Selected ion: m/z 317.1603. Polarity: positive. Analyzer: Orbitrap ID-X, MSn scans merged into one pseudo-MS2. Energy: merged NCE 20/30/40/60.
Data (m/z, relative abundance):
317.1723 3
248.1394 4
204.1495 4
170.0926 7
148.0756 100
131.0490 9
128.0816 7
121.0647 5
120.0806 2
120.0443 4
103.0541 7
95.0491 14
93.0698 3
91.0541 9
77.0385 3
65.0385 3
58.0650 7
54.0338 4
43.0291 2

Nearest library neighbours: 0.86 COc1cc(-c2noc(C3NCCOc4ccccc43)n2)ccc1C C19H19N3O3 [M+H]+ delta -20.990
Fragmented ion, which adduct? [M+H]+
Monoisotopic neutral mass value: 316.1535
Formulas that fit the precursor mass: C14H22F2N4S (-1.0 ppm), C16H20N4O3 (-1.6 ppm), C9H25FN6OS2 (+4.7 ppm); 20 CHNOPSFCl formulas within 5 ppm
What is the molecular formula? C16H20N4O3
Canonical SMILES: CC(=O)NC(C)(C)c1noc(C2NCCOc3ccccc32)n1
